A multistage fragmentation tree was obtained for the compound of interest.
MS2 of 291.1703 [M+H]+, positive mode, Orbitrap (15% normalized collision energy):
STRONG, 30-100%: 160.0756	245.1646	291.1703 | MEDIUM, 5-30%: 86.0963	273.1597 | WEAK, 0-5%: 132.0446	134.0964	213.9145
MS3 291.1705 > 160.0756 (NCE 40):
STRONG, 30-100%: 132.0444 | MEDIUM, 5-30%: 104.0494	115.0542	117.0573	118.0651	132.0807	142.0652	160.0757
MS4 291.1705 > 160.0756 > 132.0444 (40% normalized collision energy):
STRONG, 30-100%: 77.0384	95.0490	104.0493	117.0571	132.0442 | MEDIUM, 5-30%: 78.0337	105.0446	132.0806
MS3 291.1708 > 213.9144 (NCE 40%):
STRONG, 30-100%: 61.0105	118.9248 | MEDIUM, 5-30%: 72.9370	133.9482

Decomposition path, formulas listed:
C16H23N2O3+ -(C6H13NO2)-> C10H10NO+ -(C2H4)-> C8H6NO+
Question: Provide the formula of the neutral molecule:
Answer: C16H22N2O3
Question: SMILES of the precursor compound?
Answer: CCC(C)C(NC(=O)N1CCCc2ccccc21)C(=O)O
